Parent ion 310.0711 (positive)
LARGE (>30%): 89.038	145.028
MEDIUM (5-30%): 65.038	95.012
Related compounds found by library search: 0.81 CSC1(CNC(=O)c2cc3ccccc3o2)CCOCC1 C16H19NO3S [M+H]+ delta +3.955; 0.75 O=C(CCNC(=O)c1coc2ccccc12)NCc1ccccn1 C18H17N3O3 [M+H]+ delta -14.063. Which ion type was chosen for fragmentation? [M+H]+. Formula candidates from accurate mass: C17H11NO5 (+0.3 ppm), C10H16F5NS2 (-2.0 ppm), C7H17F2N3O4S2 (+3.1 ppm), C11H12N5O4P (+3.7 ppm), C18H7N5O (-4.0 ppm); 29 CHNOPSFCl formulas within 5 ppm. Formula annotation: C17H11NO5. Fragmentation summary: 145.028 C9H5O2+; 89.038 C7H5+. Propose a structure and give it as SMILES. O=C(OCc1cc(-c2ccco2)on1)c1cc2ccccc2o1. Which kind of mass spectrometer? Orbitrap ID-X. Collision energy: NCE 60.
